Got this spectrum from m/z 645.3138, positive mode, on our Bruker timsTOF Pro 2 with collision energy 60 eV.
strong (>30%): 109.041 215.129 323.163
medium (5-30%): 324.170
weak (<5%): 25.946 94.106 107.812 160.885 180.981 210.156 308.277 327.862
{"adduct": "[2M+H]+", "precursor_ion": "C34H37N12O2+", "formula": "C17H18N6O", "groups": "amide, benzene ring, pyrazole", "smiles": "Cc1cc(C(=O)N2CCn3c(Cc4ccccc4)nnc3C2)[nH]n1", "name": "5-{3-benzyl-5H,6H,7H,8H-[1,2,4]triazolo[4,3-a]pyrazine-7-carbonyl}-3-methyl-1H-pyrazole"}
